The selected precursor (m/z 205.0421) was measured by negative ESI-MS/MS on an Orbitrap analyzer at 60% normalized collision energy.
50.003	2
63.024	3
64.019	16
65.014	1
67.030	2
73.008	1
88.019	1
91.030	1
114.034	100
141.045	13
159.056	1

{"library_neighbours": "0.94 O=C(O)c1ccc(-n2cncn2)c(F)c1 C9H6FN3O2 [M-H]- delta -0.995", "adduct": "[M-H]-", "neutral_mass": "206.0492", "formula": "C10H7FN2O2", "fragments": "141.045 C9H5N2-", "smiles": "O=C(O)c1ccc(-n2cccn2)c(F)c1"}
